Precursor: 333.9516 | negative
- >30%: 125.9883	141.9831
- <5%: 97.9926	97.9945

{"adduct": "[M-H]-", "formula": "C12H8Cl2FNO3S", "rdbe": "8", "smiles": "c1(O)c(Cl)cccc1S(=O)(=O)Nc1cccc(Cl)c1F", "instrument": "Bruker timsTOF Pro 2", "collision_energy": "60 eV", "ccs": "163.7"}
